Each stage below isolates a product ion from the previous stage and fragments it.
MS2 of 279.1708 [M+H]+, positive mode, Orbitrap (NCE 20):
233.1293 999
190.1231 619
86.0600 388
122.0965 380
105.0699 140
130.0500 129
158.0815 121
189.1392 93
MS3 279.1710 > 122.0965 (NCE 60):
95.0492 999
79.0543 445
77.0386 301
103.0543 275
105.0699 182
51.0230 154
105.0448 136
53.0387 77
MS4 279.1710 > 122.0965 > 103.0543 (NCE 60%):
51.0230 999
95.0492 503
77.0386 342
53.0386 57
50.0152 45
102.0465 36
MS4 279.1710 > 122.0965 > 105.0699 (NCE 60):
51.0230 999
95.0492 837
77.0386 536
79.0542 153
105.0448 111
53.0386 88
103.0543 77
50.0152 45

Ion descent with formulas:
C15H23N2O3+ -(C7H11NO3)-> C8H12N+ -(H5N)-> C8H7+
C15H23N2O3+ -(C7H11NO3)-> C8H12N+ -(H3N)-> C8H9+
What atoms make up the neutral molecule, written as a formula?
C15H22N2O3
Structure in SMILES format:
CCOC(=O)NCCCC(=O)NCCc1ccccc1
Putative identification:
santacruzamate A
